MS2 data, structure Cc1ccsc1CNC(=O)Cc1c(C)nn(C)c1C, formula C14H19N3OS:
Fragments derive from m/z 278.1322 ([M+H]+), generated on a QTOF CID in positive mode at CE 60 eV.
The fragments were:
65.039[0.04]|67.042[0.02]|67.054[0.12]|68.050[0.05]|70.995[0.06]|77.039[0.31]|78.046[0.16]|82.065[0.36]|85.011[0.10] [C4H5S+]|94.065[0.02] [C6H8N+]|109.011[0.03] [C6H5S+]|109.076[0.07] [C6H9N2+]|111.027[1.00] [C6H7S+]|123.092[0.69] [C7H11N2+]
CCS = 170.4
